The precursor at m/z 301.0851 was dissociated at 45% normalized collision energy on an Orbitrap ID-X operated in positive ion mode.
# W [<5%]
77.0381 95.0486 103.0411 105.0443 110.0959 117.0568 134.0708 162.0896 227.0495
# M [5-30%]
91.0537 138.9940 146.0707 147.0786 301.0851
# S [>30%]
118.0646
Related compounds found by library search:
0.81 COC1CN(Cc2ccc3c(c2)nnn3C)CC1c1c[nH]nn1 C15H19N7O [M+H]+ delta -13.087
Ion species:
[M+H]+
Possible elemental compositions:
C15H13ClN4O (+0.1 ppm), C12H22ClFOS2 (-2.1 ppm), C12H13F5O3 (-2.2 ppm); 25 CHNOPSFCl formulas within 5 ppm
Candidate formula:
C15H13ClN4O
Double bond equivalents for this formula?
11
Suggested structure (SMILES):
Cn1nnc2cc(CNC(=O)c3cccc(Cl)c3)ccc21
Record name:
3-CHLORO-N-[(1-METHYL-1H-1,2,3-BENZOTRIAZOL-5-YL)METHYL]BENZAMIDE
